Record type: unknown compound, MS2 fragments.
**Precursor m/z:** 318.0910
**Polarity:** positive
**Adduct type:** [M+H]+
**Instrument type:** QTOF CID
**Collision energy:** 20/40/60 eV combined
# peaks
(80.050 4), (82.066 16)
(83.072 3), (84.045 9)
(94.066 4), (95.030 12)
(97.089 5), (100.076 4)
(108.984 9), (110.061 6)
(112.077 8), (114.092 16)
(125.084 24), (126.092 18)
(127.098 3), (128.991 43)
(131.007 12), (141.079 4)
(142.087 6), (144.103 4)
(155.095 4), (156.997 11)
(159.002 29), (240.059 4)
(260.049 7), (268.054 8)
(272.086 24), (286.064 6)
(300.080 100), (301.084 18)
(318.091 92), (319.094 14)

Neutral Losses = H2O (water) to 300.080
Formula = C14H17ClFNO4
Smiles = COC1CC(CO)N(C(=O)COc2ccc(F)c(Cl)c2)C1
